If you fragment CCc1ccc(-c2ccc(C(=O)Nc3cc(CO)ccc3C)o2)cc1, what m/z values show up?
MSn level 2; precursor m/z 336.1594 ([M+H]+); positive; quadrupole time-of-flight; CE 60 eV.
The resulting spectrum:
over 30%: m/z 128.0626 [C10H8+]	143.0864 [C11H11+]
5 to 30%: m/z 127.0549 [C10H7+]
up to 5%: m/z 77.0389 [C6H5+]	91.0548 [C7H7+]	115.0549 [C9H7+]	141.0711 [C11H9+]	199.0768 [C13H11O2+]
CCS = 190.0
